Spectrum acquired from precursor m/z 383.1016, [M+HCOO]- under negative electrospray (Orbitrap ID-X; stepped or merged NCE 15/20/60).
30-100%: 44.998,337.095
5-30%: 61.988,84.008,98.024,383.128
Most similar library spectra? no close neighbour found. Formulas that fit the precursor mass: C16H19ClN2O4 (+0.2 ppm), C15H19N2O5P (+0.7 ppm), C13H21F2N2O2PS (+1.3 ppm), C18H10N8 (+1.6 ppm), C10H19F4N2O4P (+4.6 ppm); 40 CHNOPSFCl formulas within 5 ppm. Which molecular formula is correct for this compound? C16H19ClN2O4. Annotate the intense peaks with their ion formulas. 337.095 C16H18ClN2O4-, 98.024 C4H4NO2-, 84.008 C3H2NO2-. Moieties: amide, imide, methoxy, benzene ring, aryl chloride. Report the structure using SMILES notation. COC(C)(CNC(=O)CN1C(=O)CCC1=O)c1cccc(Cl)c1.
